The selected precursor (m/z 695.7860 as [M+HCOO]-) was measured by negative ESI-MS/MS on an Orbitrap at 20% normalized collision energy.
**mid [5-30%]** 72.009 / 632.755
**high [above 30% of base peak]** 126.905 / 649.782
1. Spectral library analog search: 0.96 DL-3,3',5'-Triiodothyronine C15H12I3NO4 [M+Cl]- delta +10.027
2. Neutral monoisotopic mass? 650.7901
3. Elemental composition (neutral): C15H12I3NO4
4. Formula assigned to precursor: C16H13I3NO6-
5. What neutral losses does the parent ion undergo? CH2O2 (formic acid from the adduct) to 649.782
6. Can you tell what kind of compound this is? Amino acids, peptides, and analogues
7. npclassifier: Amino acids and Peptides; Small peptides; Aminoacids
8. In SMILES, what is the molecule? NC(Cc1cc(I)c(Oc2ccc(O)c(I)c2)c(I)c1)C(=O)O
9. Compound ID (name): liothyronine
10. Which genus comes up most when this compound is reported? Homo
